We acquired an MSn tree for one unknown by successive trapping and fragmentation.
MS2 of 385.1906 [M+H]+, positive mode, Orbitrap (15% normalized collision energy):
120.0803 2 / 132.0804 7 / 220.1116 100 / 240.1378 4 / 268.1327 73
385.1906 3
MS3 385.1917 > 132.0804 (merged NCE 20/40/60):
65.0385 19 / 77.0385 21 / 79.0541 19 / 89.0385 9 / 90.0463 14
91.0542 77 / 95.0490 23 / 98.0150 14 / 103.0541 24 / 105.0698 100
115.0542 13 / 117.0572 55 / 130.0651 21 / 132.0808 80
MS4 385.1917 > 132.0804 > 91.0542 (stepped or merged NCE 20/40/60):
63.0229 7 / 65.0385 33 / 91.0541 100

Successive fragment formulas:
C25H25N2O2+ -(C16H15NO2)-> C9H10N+ -(C2H3N)-> C7H7+
Q: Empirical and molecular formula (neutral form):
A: C25H24N2O2
Q: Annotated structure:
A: Cc1ccc(OCC(=O)NCC(c2ccccc2)c2c[nH]c3ccccc23)cc1
